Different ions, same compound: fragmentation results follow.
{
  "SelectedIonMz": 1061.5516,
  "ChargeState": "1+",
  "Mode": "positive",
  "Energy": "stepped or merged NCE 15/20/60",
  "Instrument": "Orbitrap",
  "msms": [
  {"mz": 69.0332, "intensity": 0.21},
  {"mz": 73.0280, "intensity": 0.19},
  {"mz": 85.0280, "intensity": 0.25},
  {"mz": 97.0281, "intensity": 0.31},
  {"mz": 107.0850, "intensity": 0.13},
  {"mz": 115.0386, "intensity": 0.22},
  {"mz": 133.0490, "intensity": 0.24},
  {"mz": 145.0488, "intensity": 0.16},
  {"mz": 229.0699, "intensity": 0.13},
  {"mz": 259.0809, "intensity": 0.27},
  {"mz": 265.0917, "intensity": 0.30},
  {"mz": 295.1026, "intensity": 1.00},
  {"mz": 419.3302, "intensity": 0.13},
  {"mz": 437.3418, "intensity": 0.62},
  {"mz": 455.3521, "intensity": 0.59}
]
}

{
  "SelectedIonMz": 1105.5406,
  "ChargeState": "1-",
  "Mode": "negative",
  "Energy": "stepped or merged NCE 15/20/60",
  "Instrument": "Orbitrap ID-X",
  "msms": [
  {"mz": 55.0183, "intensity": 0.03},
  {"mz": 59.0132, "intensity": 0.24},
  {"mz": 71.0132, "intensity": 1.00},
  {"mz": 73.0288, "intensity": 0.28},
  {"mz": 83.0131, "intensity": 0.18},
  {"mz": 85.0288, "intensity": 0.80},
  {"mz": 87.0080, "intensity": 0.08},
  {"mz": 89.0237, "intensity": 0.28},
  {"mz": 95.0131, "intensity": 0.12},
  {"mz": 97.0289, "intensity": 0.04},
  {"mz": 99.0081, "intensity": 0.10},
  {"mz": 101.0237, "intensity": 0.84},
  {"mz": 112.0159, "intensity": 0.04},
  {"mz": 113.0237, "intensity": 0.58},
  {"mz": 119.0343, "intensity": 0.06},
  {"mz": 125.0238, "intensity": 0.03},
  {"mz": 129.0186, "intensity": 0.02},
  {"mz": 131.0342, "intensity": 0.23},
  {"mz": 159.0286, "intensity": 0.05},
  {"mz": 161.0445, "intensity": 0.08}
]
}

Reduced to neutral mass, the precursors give 1060.5443 from 1061.5516 as [M+H]+, 1060.5424 from 1105.5406 as [M+HCOO]-.
Question: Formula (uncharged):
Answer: C52H84O22
Question: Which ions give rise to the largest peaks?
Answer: from the [M+HCOO]- precursor, 113.0237 C5H5O3-; 101.0237 C4H5O3-; 85.0288 C4H5O2-; 73.0288 C3H5O2-; 71.0132 C3H3O2-
Question: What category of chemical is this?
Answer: Lipids and lipid-like molecules > Prenol lipids
Question: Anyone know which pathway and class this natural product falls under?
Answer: Terpenoids > Triterpenoids > Oleanane triterpenoids
Question: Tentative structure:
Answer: CC1(C=O)CCC23COC4(CCC5C6(C)CCC(OC7OCC(OC8OC(CO)C(O)C(O)C8OC8OCC(O)C(O)C8O)C(O)C7OC7OC(CO)C(O)C(O)C7O)C(C)(C)C6CCC5(C)C4(C)CC2O)C3C1
Question: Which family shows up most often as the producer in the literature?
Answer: Primulaceae
